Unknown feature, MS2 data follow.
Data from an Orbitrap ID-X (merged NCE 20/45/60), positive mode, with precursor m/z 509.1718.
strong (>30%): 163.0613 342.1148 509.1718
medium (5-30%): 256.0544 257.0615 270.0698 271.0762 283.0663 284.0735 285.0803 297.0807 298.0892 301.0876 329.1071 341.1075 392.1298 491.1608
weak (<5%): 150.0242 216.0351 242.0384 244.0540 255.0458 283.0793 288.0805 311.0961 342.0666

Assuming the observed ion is [M+H]+, M is 509.1718 - 1.0073 = 508.1645 Da.
My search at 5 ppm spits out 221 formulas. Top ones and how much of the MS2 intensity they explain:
C17H23F3N8O7 +0.7 ppm, 94%
C16H30ClN10O3PS -0.8 ppm, 94%
C23H24N8O4S +0.8 ppm, 98%
Formula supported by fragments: C23H24N8O4S, +0.8 ppm, RDBE 16.
Product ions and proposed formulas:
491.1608 C23H23N8O3S+, loss of water (H2O)
341.1075 C17H17N4O2S+, loss of C6H8N4O2
329.1071 C16H17N4O2S+, loss of C7H8N4O2
297.0807 C15H13N4OS+, loss of C8H12N4O3
163.0613 C7H7N4O+, loss of C16H18N4O3S
Annotation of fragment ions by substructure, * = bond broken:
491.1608 *NC(=O)c1cnc(N(C)Cc2cc3nc(-c4ccc(OC)nc4)nc(N4CCOCC4)c3s2)nc1
341.1075 *Cc1cc2nc(-c3ccc(OC)nc3)nc(N3CCOCC3)c2s1
329.1071 *c1cc2nc(-c3ccc(OC)nc3)nc(N3CCOCC3)c2s1
297.0807 *c1ccc(-c2nc(N3CCOCC3)c3sc(*)cc3n2)cn1
Assigned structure COc1ccc(-c2nc(N3CCOCC3)c3sc(CN(C)c4ncc(C(=O)NO)cn4)cc3n2)cn1; molecular formula C23H24N8O4S.
Classification: Organoheterocyclic compounds > Diazines > Pyrimidines and pyrimidine derivatives
